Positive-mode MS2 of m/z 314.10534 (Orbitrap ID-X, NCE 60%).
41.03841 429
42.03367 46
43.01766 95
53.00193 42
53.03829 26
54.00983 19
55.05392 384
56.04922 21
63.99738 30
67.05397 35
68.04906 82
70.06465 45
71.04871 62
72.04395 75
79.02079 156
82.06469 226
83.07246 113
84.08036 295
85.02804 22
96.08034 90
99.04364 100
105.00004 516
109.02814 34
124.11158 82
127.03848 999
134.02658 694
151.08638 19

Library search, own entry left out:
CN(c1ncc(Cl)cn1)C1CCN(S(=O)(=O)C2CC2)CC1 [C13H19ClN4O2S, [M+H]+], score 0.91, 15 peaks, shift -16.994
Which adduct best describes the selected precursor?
[M+H]+
State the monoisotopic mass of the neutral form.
313.0984
Composition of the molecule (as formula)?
C14H19NO5S
Interpreted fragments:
134.02658 C4H8NO2S+; 127.03848 C6H7O3+; 105.00004 C3H5O2S+
Give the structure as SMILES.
C1CC1S(=O)(=O)N1CCC(Oc2cc(C)oc(=O)c2)CC1
